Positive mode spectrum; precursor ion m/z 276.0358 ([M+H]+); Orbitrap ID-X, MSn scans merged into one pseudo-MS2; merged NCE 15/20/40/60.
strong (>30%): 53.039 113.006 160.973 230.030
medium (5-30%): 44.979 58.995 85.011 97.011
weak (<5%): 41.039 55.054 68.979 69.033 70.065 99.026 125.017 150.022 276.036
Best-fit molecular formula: C10H13NO4S2. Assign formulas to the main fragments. 230.030 C9H12NO2S2+, 160.973 C5H5O2S2+, 53.039 C4H5+. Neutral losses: CH2O2 (formic acid (or H2O + CO)) to 230.030. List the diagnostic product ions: 70.065 = pyrrolinium (proline/pyrrolidine immonium). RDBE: 5. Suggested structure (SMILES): Cc1ccc(S(=O)(=O)N2CCCC2C(=O)O)s1.
